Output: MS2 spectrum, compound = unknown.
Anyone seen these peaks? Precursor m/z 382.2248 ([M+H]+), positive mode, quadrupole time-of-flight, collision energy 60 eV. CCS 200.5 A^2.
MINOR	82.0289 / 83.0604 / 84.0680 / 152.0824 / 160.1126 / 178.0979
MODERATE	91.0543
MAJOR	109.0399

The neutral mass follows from [M+H]+ as 382.2248 - 1.0073 = 381.2175 Da.
Accurate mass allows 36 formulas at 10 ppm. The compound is C21H27N5O2 (+2.8 ppm, 11 rings plus double bonds).
With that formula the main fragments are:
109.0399 C5H5N2O+, loss of C16H23N3O
91.0543 C7H7+, loss of C14H21N5O2; benzyl/tropylium
Portions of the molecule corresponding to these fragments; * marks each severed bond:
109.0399 *C(=O)c1cnn(C)c1
91.0543 *Cc1ccccc1
The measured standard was 1-benzyl-3-[4-(1-methyl-1H-pyrazole-4-carbonyl)piperazin-1-yl]piperidin-2-one (C21H27N5O2), SMILES c1ccccc1CN1CCCC(N2CCN(C(=O)c3cnn(C)c3)CC2)C1=O.
